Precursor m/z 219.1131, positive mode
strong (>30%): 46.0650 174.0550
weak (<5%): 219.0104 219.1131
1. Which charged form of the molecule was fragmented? [M+H]+
2. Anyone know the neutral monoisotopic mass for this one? 218.1055
3. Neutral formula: C12H14N2O2
4. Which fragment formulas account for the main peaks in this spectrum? 174.0550 C10H8NO2+, 46.0650 C2H8N+
5. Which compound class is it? Organoheterocyclic compounds / Indoles and derivatives
6. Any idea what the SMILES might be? CN(C)Cc1c[nH]c2ccc(C(=O)O)cc12
7. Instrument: Orbitrap ID-X
8. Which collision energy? NCE 15
